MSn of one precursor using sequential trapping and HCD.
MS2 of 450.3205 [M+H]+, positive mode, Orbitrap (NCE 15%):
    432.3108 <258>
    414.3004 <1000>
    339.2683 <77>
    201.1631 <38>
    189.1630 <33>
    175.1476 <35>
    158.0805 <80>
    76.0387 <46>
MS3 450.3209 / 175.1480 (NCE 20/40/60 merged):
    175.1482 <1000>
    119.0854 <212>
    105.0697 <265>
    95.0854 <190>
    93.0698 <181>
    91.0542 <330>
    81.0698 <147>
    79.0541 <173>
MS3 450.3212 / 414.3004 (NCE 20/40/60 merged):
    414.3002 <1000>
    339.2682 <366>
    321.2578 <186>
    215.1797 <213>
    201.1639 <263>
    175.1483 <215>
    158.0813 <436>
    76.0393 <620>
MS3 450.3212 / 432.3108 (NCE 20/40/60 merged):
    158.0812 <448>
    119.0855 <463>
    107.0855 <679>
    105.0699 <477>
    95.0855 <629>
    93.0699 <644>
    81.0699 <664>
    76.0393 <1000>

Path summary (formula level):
C26H44NO5+, minus C13H25NO5 gives C13H19+
C26H44NO5+, minus H4O2 gives C26H40NO3+
C26H44NO5+, minus H2O gives C26H42NO4+
Elemental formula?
C26H43NO5
What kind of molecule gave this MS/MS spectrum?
Steroids and steroid derivatives / Bile acids, alcohols and derivatives
Where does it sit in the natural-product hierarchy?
Terpenoids > Steroids
What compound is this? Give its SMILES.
CC(CCC(=O)NCC(=O)O)C1CCC2C3C(O)CC4CC(O)CCC4(C)C3CCC12C
